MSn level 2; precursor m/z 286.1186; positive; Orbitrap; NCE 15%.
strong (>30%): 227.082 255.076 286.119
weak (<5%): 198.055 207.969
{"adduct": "[M+H]+", "neutral_mass": "285.1113", "candidate_formulas": "C15H15N3O3 (-0.1 ppm), C13H17F2N3S (+0.7 ppm), C12H19ClF3NO (+2.1 ppm), C10H16ClN7O (+2.9 ppm), C9H21Cl2N5O (-3.5 ppm); 14 CHNOPSFCl formulas within 5 ppm", "formula": "C15H15N3O3", "rdbe": "10", "smiles": "CNC(=O)CNC(=O)c1ccnc(Oc2ccccc2)c1"}
